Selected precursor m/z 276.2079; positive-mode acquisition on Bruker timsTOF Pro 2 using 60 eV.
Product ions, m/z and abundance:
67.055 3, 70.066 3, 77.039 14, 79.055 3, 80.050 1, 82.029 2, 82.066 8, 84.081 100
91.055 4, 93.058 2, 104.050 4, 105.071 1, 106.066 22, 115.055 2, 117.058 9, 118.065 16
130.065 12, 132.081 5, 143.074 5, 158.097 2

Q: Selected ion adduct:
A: [M+H]+
Q: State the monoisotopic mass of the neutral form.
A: 275.1998
Q: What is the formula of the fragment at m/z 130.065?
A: C9H8N+
Q: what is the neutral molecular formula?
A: C16H25N3O
Q: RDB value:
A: 6
Q: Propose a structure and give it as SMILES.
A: CC(C)(C)NC(=O)N1CCCC(Nc2ccccc2)C1
